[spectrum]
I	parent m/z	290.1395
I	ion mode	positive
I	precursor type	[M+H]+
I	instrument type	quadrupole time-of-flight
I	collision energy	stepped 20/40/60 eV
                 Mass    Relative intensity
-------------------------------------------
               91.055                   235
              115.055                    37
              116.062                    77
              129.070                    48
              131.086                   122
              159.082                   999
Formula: C16H19NO4
Fragments: 159.082 C11H11O+; 131.086 C10H11+; 91.055 C7H7+
Rdbe: 8
Smiles: O=C(O)C1COCCN1C(=O)c1ccc2c(c1)CCCC2
